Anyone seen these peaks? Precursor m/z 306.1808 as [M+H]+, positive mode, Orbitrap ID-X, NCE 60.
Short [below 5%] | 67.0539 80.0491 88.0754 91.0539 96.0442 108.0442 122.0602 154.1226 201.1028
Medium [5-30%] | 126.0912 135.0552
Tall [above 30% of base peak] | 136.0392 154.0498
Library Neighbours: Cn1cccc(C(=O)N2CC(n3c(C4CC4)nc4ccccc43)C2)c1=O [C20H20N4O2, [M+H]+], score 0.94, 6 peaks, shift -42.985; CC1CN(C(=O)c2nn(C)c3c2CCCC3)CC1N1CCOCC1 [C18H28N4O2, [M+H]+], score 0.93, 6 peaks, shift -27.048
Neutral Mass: 305.1739
Candidate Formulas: C14H25F2N3S (-0.7 ppm), C16H23N3O3 (-1.4 ppm), C11H23F4N3O2 (+2.9 ppm), C9H23N9OS (-3.6 ppm), C9H20FN9O2 (+3.7 ppm); 8 CHNOPSFCl formulas within 5 ppm
Formula: C16H23N3O3
Fragments: 201.1028 C12H13N2O+, 136.0392 C7H6NO2+, 135.0552 C7H7N2O+, 126.0912 C7H12NO+, 88.0754 C4H10NO+
Smiles: Cn1cccc(C(=O)NCC2(N3CCOCC3)CCC2)c1=O
Name: 1-methyl-N-{[1-(morpholin-4-yl)cyclobutyl]methyl}-2-oxo-1,2-dihydropyridine-3-carboxamide
